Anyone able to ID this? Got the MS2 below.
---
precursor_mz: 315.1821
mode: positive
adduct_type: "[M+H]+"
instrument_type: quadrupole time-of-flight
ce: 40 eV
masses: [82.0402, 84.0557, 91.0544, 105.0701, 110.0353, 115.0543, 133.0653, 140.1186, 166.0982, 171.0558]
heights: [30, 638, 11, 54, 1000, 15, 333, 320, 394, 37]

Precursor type [M+H]+; M(neutral) = 315.1821 - 1.0073 = 314.1748 Da.
28 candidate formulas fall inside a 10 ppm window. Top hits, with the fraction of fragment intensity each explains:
C10H22N10S -0.4 ppm, 100%
C17H22N4O2 +1.7 ppm, 100%
C12H23ClN8 +4.5 ppm, 99%
Tied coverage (C17H22N4O2 / C10H22N10S). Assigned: C17H22N4O2 | +1.7 ppm | RDBE 9
Consistent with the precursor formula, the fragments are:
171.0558 C10H7N2O+, loss of C7H16N2O
166.0982 C8H12N3O+, loss of C9H11NO
140.1186 C7H14N3+, loss of C10H9NO2
133.0653 C9H9O+, loss of C8H14N4O
110.0353 C4H4N3O+, loss of C13H19NO
105.0701 C8H9+, loss of C9H14N4O2
84.0557 C3H6N3+, loss of C14H17NO2
Which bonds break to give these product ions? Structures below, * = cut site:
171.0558 *NC(=O)NC1c2ccccc2CC1*
166.0982 *C(=O)Nc1ccnn1CCCC
140.1186 *Nc1ccnn1CCCC
133.0653 *C1c2ccccc2CC1O
We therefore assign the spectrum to CCCCn1nccc1NC(=O)NC1c2ccccc2CC1O, a compound of formula C17H22N4O2.
